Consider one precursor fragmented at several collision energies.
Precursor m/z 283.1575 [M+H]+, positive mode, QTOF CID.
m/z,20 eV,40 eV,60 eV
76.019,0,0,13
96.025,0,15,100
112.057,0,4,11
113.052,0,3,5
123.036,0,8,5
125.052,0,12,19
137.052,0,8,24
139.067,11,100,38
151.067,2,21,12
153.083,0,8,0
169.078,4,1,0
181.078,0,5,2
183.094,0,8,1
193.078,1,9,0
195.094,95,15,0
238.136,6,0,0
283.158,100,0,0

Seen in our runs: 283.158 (C13H20FN4O2+) tops the low-energy scan, 96.025 (C5H3FN+) tops the high-energy scan.
Q: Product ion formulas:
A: 195.094 C10H12FN2O+, 151.067 C8H8FN2+, 139.067 C7H8FN2+, 137.052 C7H6FN2+, 125.052 C6H6FN2+, 96.025 C5H3FN+
Q: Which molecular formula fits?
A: C13H19FN4O2
Q: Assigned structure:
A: CN(CC(N)=O)CC1CN(c2ccc(F)cn2)CCO1
